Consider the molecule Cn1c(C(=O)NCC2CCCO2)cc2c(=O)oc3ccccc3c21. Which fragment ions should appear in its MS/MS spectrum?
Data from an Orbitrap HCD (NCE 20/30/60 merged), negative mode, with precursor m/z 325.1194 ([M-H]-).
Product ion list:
> 30 % at m/z 198.055 [C12H8NO2-]; 325.120.
5–30 % at m/z 170.060 [C11H8NO-]; 197.047 [C12H7NO2-].
≤ 5 % at m/z 143.050; 183.031 [C11H5NO2-]; 196.039 [C12H6NO2-]; 242.045.
